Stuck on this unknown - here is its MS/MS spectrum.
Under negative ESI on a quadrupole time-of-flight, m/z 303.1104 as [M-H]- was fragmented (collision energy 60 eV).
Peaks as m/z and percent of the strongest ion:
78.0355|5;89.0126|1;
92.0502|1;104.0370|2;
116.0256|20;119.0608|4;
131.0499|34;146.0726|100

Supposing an [M-H]- ion, M works out to 303.1104 + 1.0073 = 304.1177 Da.
41 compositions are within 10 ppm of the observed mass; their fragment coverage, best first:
C14H16N4O4 +1.7 ppm, 100%
C15H12N8 -2.7 ppm, 100%
C12H21N2O5P -3.7 ppm, 100%
C15H17FN4S +6.2 ppm, 100%
C14H17ClN6 -8.7 ppm, 100%
Fragments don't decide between C14H16N4O4 and C15H12N8 here. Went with C14H16N4O4 (+1.7 ppm, RDBE 9).
Interpretation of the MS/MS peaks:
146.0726 C8H8N3-, loss of C6H7NO4
78.0355 C5H4N-, loss of C9H11N3O4
Candidate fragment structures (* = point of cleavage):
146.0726 *c1cc(C)nc2c1cnn2C
Structure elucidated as Cc1cc(C(=O)N2CCOCC2C(=O)O)c2cnn(C)c2n1; its formula is C14H16N4O4.
Other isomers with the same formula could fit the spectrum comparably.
